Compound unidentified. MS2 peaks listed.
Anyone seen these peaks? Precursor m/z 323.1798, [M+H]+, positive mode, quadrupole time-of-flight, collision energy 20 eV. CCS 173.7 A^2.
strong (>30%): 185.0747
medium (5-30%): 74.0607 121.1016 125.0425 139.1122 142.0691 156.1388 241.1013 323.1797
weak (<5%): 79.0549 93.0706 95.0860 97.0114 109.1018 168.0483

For [M+H]+ the neutral molecule weighs 323.1798 - 1.0073 = 322.1725.
Accurate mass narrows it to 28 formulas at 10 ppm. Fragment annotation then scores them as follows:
C14H27FN2O3S -0.4 ppm, 92%
C17H26N2O2S +3.2 ppm, 97%
C15H28FO4P +5.0 ppm, 72%
C10H23FN8OS +8.0 ppm, 94%
Fragment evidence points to C17H26N2O2S; deviation +3.2 ppm, 6 rings plus double bonds.
Taking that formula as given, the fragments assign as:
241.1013 C11H17N2O2S+, loss of C6H10
185.0747 C8H13N2OS+, loss of C9H14O
156.1388 C9H18NO+, loss of C8H9NOS
142.0691 C7H12NS+, loss of C10H15NO2
139.1122 C9H15O+, loss of C8H12N2OS
125.0425 C7H9S+, loss of C10H18N2O2
121.1016 C9H13+, loss of C8H14N2O2S
93.0706 C7H9+, loss of C10H18N2O2S
74.0607 C3H8NO+, loss of C14H19NOS
Interpreted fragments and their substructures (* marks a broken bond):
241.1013 *OCCC(*)NC(=O)NCC(C)c1ccsc1
185.0747 *NC(=O)NCC(C)c1ccsc1
156.1388 *NC1CCOC2(CCCC2)C1
142.0691 *NCC(C)c1ccsc1
Structure: CC(CNC(=O)NC1CCOC2(CCCC2)C1)c1ccsc1 (C17H26N2O2S).
